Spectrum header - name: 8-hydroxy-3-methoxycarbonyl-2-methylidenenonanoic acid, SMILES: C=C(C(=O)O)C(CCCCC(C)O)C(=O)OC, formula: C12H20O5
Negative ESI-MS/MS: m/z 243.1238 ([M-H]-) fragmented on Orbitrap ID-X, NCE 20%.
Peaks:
(211.0968 : 100)
(167.1073 : 19)
(243.1226 : 14)
(169.0867 : 6)
(123.0812 : 6)
(125.0968 : 5)
(57.0342 : 3)
(97.0656 : 3)
(155.1075 : 3)
(199.1332 : 3)
(83.0499 : 2)
